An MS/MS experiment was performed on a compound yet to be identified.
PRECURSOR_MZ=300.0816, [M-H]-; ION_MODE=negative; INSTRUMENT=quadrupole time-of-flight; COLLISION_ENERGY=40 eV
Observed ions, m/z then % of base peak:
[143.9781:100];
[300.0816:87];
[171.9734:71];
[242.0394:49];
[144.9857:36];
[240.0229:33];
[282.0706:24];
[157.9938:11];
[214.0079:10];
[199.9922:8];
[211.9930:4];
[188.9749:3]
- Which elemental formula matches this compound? C14H17ClFNO3
- Molecular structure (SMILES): CC(C)(O)C1CCCN1C(=O)c1cc(F)c(O)c(Cl)c1
